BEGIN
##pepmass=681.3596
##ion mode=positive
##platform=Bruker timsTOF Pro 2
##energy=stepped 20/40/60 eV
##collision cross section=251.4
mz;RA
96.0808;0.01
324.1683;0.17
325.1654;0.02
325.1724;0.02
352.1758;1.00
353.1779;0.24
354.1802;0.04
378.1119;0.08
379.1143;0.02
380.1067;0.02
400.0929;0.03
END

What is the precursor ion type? [2M+Na]+
What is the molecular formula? C17H23N5O2
Inferred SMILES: CCN(CC1CCOC1)C(=O)C(Cc1ccccc1)n1cnnn1
Any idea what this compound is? N-ethyl-N-[(oxolan-3-yl)methyl]-3-phenyl-2-(1H-1,2,3,4-tetrazol-1-yl)propanamide
